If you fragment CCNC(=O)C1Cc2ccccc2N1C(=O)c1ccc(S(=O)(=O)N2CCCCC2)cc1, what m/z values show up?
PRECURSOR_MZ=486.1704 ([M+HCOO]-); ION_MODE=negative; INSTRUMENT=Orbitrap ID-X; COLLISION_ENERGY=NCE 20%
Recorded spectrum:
intense, >30%: [44.9977, 440.1646 [C23H26N3O4S-]]
moderate, 5-30%: [215.0818 [C12H11N2O2-], 369.1263 [C20H21N2O3S-]]
